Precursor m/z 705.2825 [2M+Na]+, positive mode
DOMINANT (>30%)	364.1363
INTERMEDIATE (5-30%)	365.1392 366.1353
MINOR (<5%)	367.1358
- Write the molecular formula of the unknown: C17H24FNO3S
- Instrument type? Bruker timsTOF Pro 2
- Collision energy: 20/40/60 eV combined
- CCS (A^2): 254.1
